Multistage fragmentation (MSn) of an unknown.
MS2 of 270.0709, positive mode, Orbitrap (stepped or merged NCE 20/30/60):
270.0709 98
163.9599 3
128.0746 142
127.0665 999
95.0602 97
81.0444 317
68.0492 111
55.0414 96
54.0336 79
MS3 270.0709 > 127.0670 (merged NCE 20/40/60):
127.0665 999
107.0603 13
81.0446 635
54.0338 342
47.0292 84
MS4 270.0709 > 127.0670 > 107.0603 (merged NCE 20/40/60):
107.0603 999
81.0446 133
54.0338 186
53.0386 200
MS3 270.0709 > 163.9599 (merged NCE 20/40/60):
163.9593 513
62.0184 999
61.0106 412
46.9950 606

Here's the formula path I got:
C11H13FN3O2S+ -(C5H5NO2S)-> C6H8FN2+ -(FH)-> C6H7N2+
1. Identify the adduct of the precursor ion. [M+H]+
2. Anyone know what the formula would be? C11H12FN3O2S
3. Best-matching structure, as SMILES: O=S(=O)(Cc1cnn(CCF)c1)c1ccccn1
